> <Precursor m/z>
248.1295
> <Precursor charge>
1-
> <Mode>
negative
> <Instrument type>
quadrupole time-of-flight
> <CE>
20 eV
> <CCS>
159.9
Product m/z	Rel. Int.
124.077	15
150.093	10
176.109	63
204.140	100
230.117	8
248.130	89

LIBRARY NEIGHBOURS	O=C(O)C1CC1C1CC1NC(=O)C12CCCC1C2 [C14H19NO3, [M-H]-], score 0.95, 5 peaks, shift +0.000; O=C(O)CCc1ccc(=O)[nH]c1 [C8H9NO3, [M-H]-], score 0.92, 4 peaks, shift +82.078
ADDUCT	[M-H]-
CANDIDATE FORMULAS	C14H19NO3 (+1.1 ppm), C7H19N7OS (-1.6 ppm), C9H20ClN5O (+4.6 ppm), C12H16FN5 (-8.8 ppm); 8 CHNOPSFCl formulas within 10 ppm
FORMULA	C14H19NO3
FRAGMENTS	230.117 C14H16NO2-, 204.140 C13H18NO-, 176.109 C11H14NO-, 150.093 C9H12NO-, 124.077 C7H10NO-
RDBE	6
SMILES	CC1(C(=O)NC2CC2C2CC2C(=O)O)CC=CC1
